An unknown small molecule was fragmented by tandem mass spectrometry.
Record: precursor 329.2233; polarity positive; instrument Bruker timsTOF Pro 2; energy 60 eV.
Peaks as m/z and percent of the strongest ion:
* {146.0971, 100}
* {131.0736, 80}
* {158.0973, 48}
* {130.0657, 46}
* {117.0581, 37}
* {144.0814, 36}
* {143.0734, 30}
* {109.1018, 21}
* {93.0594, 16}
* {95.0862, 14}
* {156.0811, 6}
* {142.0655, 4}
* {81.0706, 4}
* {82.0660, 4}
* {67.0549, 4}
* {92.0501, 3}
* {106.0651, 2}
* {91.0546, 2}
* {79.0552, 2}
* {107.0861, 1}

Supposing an [M+H]+ ion, M works out to 329.2233 - 1.0073 = 328.2160 Da.
For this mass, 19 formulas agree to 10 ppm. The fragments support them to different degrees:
C13H28N8S +0.8 ppm, 60%
C20H28N2O2 +2.9 ppm, 97%
C13H25FN8O +7.6 ppm, 70%
C15H26F2N6 -8.2 ppm, 66%
C20H28N2O2 (+2.9 ppm, RDBE 8) gives the best fit to the product ions.
My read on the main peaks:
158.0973 C11H12N+, loss of C9H17NO2
146.0971 C10H12N+, loss of C10H17NO2
131.0736 C9H9N+, loss of C11H20NO2
130.0657 C9H8N+, loss of C11H21NO2
117.0581 C8H7N+, loss of C12H22NO2
Record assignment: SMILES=O=C(CC1CC2CCC1C2)N1CCC(O)(Cc2ccccn2)CC1; formula=C20H28N2O2
